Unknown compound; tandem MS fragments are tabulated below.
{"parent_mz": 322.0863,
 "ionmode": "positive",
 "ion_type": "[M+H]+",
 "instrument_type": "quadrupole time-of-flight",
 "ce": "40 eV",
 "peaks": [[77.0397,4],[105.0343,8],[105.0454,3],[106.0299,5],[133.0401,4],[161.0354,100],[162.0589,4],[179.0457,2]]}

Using [M+H]+, the arithmetic 322.0863 - 1.0073 gives 321.0790 Da for M.
formula_candidates=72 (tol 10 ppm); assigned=C14H15N3O4S; error=+2.2 ppm; rdbe=9
Main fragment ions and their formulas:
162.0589 C6H12NO2S+, loss of C8H4N2O2
161.0354 C8H5N2O2+, loss of C6H11NO2S
133.0401 C7H5N2O+, loss of C7H11NO3S
105.0343 C7H5O+, loss of C7H11N3O3S
77.0397 C6H5+, loss of C8H11N3O4S
Fragment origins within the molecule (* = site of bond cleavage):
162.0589 *N1CC2CCS(=O)(=O)C2C1
161.0354 *C(=O)c1cc(-c2ccco2)[nH]n1
133.0401 *c1cc(-c2ccco2)[nH]n1
The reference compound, O=C(c1cc(-c2ccco2)[nH]n1)N1CC2CCS(=O)(=O)C2C1, has the formula C14H15N3O4S.
